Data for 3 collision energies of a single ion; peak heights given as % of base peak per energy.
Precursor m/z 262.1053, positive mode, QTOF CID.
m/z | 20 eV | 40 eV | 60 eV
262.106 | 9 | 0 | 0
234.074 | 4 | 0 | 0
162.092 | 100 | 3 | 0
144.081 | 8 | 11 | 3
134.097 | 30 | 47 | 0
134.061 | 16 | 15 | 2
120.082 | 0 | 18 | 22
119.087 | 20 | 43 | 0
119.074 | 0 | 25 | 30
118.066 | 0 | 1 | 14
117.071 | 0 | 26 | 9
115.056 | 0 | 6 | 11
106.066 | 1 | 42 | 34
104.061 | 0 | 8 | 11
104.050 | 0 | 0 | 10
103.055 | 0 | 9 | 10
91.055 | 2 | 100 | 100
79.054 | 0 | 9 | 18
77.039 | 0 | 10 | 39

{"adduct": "[M+H]+", "fragments": "144.081 C10H10N+, 134.097 C9H12N+, 134.061 C8H8NO+, 104.061 C8H8+, 91.055 C7H7+, 77.039 C6H5+", "formula": "C12H14F3NO2", "smiles": "CCc1cccc(C)c1NC(=O)OCC(F)(F)F"}
